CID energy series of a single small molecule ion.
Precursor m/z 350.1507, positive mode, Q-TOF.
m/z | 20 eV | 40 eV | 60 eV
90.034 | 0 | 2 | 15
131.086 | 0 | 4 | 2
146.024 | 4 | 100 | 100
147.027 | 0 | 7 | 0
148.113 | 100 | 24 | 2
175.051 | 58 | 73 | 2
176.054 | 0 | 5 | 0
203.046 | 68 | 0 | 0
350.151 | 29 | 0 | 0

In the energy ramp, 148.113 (C10H14N+) starts as the base peak and 146.024 (C8H4NO2+) ends as it.
Adduct: [M+H]+
Fragments: 203.046 C10H7N2O3+; 175.051 C9H7N2O2+; 148.113 C10H14N+; 146.024 C8H4NO2+
Formula: C20H19N3O3
Smiles: CC1Cc2ccccc2CN1C(=O)Cn1c(=O)[nH]c2ccccc2c1=O
Name: 3-[2-(3-methyl-1,2,3,4-tetrahydroisoquinolin-2-yl)-2-oxoethyl]-1,2,3,4-tetrahydroquinazoline-2,4-dione
